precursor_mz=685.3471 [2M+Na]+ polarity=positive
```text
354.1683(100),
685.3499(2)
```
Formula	C19H25NO4
Precursor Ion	C38H50N2NaO8+
Instrument	Bruker timsTOF Pro 2
Collision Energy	stepped 20/40/60 eV
Ccs	245.0
